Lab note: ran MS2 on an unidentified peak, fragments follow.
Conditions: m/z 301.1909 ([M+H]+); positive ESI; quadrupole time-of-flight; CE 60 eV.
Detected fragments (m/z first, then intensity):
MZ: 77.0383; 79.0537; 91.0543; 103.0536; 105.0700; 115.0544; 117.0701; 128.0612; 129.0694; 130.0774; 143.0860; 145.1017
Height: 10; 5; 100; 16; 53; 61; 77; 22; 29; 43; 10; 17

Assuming [M+H]+, what neutral mass results? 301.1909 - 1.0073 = 300.1836 Da.
A 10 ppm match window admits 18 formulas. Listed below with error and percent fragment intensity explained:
C18H24N2O2 -0.5 ppm, 100%
C11H24N8S -2.8 ppm, 72%
C11H21FN8O +4.6 ppm, 77%
C14H20N8 +8.4 ppm, 100%
Fragment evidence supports C18H24N2O2 and C14H20N8 equally; accepted formula C18H24N2O2 at -0.5 ppm with RDBE 8.
MS2 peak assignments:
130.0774 C10H10+, loss of C8H15N2O2
117.0701 C9H9+, loss of C9H16N2O2
115.0544 C9H7+, loss of C9H18N2O2
105.0700 C8H9+, loss of C10H16N2O2
91.0543 C7H7+, loss of C11H18N2O2
Annotation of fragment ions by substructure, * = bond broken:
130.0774 *CCC(*)(C)c1ccccc1
117.0701 *CC(*)(C)c1ccccc1
115.0544 *CC(*)(C)c1ccccc1
105.0700 *C(*)(C)c1ccccc1
Identified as CC1(C)NC(=O)CC1C(=O)N1CCCC1(C)c1ccccc1 (molecular formula C18H24N2O2).
Stereochemistry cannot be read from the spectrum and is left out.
